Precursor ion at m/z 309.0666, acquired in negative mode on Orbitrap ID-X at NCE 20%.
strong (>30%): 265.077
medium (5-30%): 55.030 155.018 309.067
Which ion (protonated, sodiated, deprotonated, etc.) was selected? [M-H]-
Q: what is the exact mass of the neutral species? 310.0736
Formula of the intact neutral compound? C12H14N4O4S
Resolved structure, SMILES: Cc1cc(S(=O)(=O)NCc2nncn2C)ccc1C(=O)O
